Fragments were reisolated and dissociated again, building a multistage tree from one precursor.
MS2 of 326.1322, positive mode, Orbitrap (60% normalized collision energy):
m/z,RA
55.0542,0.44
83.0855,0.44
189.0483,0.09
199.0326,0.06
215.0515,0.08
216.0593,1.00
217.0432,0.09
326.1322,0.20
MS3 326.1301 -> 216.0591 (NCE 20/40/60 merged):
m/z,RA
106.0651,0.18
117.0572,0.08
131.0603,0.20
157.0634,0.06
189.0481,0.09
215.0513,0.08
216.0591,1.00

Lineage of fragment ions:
C18H20N3OS+ -(C7H10O)-> C11H10N3S+
Ionized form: [M+H]+
Based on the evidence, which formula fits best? C18H19N3OS
Elucidated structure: O=C(Nc1ccc(-c2cn3ccsc3n2)cc1)C1CCCCC1
